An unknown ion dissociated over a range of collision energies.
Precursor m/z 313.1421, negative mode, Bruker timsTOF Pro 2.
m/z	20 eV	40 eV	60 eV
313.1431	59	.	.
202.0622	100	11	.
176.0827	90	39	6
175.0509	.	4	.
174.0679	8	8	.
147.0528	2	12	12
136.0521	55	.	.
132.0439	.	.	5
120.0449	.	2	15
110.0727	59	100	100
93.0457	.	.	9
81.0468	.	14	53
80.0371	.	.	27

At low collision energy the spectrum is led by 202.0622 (C10H8N3O2-); at high energy, 110.0727 (C5H8N3-) takes over.
adduct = [M-H]-
formula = C15H18N6O2
name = 2-{5,7-dimethyl-2-oxo-1H,2H-pyrazolo[1,5-a]pyrimidin-6-yl}-N-[2-(1H-imidazol-2-yl)ethyl]acetamide
smiles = Cc1nc2cc(=O)[nH]n2c(C)c1CC(=O)NCCc1ncc[nH]1
